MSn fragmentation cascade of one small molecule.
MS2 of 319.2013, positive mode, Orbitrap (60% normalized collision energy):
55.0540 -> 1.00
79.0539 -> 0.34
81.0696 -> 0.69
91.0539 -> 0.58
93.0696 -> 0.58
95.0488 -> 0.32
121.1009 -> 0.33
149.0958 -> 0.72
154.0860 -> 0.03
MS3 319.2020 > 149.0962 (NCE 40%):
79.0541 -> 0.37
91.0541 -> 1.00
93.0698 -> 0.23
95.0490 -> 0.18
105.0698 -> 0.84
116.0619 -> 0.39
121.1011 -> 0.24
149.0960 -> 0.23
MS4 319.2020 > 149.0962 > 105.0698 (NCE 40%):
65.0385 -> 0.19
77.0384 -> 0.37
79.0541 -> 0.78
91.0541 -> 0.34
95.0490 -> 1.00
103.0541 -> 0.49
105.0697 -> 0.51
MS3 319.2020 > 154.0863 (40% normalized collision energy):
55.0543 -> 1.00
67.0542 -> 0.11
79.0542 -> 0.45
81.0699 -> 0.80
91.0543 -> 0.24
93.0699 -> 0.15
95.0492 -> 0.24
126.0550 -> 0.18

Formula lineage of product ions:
C18H27N2O3+ -(C8H14N2O2)-> C10H13O+ -(C2H4O)-> C8H9+
C18H27N2O3+ -(C10H15NO)-> C8H12NO2+
adduct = [M+H]+
formula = C18H26N2O3
smiles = Cc1cc(CCNC(=O)N2CCC3(CCOC3)C2)cc(C)c1O
